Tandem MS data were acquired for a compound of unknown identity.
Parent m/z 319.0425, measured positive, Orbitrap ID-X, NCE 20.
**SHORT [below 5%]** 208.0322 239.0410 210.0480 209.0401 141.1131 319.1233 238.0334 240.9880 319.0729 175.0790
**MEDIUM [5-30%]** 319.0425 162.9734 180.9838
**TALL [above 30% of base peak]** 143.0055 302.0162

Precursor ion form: [M+H]+
Based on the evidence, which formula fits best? C11H12ClFN4O2S
Can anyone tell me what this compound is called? 2-{1-[(3-chloro-4-fluorophenyl)methyl]-1H-1,2,3-triazol-4-yl}ethane-1-sulfonamide
Report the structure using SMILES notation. NS(=O)(=O)CCc1cn(Cc2ccc(F)c(Cl)c2)nn1
